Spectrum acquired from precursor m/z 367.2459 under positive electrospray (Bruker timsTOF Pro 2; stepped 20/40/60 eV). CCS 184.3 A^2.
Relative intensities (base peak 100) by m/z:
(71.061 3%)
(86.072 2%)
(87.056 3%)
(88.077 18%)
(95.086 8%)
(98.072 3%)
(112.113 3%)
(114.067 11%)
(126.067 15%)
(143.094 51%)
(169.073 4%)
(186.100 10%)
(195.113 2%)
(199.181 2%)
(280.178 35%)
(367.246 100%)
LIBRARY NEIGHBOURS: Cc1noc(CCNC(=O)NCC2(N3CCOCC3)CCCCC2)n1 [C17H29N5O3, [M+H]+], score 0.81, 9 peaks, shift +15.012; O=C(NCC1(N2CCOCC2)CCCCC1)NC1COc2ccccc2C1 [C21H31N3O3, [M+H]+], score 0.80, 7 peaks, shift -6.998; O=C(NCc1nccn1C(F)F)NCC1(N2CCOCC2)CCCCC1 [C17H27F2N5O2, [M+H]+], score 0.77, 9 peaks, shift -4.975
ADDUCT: [M+H]+
NEUTRAL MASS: 366.2379
FORMULA: C17H30N6O3
FRAGMENTS: 280.178 C13H22N5O2+, 143.094 C5H11N4O+, 88.077 C4H10NO+
NEUTRAL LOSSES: C4H9NO (morpholine) to 280.178
NAME: 3-{[3-(dimethylamino)-1,2,4-oxadiazol-5-yl]methyl}-1-{[1-(morpholin-4-yl)cyclohexyl]methyl}urea
SMILES: CN(C)c1noc(CNC(=O)NCC2(N3CCOCC3)CCCCC2)n1
